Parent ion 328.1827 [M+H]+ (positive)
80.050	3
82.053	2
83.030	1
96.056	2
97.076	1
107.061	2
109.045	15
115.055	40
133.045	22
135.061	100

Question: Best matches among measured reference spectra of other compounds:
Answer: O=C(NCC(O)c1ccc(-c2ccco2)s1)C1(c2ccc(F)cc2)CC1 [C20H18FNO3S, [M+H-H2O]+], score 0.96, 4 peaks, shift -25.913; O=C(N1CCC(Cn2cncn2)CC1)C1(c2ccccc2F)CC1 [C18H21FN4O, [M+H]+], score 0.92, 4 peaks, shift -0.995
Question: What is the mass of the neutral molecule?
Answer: 327.1747
Question: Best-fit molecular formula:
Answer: C19H22FN3O
Question: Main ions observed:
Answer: 135.061 C9H8F+; 133.045 C9H6F+; 115.055 C9H7+; 109.045 C7H6F+
Question: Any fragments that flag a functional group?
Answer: 109.045 = fluorobenzyl
Question: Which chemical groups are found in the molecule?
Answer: amide, benzene ring, pyrazole, aryl fluoride
Question: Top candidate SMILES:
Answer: CC(C)n1ncc(NC(=O)C2CCc3cc(F)ccc32)c1C1CC1
Question: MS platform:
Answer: Bruker timsTOF Pro 2
Question: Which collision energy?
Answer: 60 eV
Question: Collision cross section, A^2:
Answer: 180.3
